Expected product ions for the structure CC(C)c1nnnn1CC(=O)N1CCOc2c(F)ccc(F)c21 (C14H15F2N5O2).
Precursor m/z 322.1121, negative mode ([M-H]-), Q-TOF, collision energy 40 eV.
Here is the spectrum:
mz_values = [179.0263,170.0425,168.0264,154.0108,151.0622,150.0350,144.0264,143.0178,130.0302,129.0156,113.0204,109.0105,102.0349];
intensity_values = [47,999,34,68,151,28,149,32,30,314,30,27,35];
annotation = ["","C8H6F2NO-","C8H4F2NO-","C7H2F2NO-","C6H7N4O-","","C6H4F2NO-","","C8H4NO-","C6H3F2O-","C6H3F2-","",""]
CCS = 171.3
